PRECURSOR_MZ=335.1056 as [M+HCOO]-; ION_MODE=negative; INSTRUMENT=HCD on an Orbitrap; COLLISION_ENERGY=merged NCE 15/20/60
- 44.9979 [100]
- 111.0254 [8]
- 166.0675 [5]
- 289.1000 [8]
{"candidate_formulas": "C15H15FN2O3 (+2.5 ppm), C12H20Cl2N4 (+3.1 ppm), C13H17F3N2S (+3.3 ppm); 18 CHNOPSFCl formulas within 5 ppm", "formula": "C15H15FN2O3", "rdbe": "9", "smiles": "O=C(NCc1ccoc1)NC1CCOc2ccc(F)cc21", "name": "1-(6-fluoro-3,4-dihydro-2H-1-benzopyran-4-yl)-3-[(furan-3-yl)methyl]urea"}
